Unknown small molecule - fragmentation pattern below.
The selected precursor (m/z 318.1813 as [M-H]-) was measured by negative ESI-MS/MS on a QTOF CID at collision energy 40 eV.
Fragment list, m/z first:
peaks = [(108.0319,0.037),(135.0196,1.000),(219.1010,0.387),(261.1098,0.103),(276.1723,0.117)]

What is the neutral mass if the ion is [M-H]-? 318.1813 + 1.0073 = 319.1886 Da.
10 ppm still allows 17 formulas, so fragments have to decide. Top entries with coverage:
C12H26ClN7O -0.5 ppm, 100%
C17H25N3O3 -3.2 ppm, 100%
C10H25N9OS -5.3 ppm, 100%
Rather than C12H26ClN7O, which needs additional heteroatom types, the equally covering C17H25N3O3 is selected (-3.2 ppm, RDBE 7).
Taking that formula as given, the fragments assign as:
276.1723 C15H22N3O2-, loss of ketene (C2H2O)
261.1098 C13H15N3O3-, loss of C4H9
135.0196 C6H3N2O2-, loss of C11H21NO
108.0319 C5H4N2O-, loss of C12H20NO2
The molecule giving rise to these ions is C(C)(C)COc1ccc(NC(=O)C2CCCN(C(C)=O)C2)cn1 (C17H25N3O3).
